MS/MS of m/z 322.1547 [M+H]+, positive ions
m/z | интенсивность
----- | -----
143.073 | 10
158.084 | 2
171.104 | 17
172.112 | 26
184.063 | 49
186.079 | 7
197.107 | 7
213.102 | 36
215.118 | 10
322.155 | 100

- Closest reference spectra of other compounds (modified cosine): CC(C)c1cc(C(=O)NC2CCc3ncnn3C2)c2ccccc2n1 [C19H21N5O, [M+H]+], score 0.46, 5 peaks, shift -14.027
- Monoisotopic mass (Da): 321.1477
- Formula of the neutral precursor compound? C19H19N3O2
- What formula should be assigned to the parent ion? C19H20N3O2+
- Compound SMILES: CCCc1cc(C(=O)NN=Cc2ccc(C)o2)c2ccccc2n1
- Instrument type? Orbitrap ID-X
- Collision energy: NCE 20/45/60 merged
